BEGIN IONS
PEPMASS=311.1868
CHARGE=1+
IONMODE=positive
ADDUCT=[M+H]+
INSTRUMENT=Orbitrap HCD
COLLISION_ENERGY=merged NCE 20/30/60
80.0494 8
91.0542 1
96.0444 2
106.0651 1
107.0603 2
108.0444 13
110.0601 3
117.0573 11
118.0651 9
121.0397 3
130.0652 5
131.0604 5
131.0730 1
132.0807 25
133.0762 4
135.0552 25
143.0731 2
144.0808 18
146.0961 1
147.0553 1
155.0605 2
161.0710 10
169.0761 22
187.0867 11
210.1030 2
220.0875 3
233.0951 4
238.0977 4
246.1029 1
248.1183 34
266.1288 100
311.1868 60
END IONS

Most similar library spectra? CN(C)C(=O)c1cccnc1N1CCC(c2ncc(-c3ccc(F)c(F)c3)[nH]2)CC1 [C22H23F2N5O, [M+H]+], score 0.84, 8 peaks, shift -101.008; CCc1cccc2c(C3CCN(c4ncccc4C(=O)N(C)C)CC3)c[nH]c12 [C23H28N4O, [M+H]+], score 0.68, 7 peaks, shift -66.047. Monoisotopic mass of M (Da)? 310.1794. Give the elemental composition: C18H22N4O. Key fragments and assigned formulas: 266.1288 C16H16N3O+, 248.1183 C16H14N3+, 169.0761 C11H9N2+, 135.0552 C7H7N2O+, 132.0807 C9H10N+. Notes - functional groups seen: amide, pyridine, piperidine. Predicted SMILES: C1CC(c2ccccn2)CCN1c1ncccc1C(=O)N(C)C.
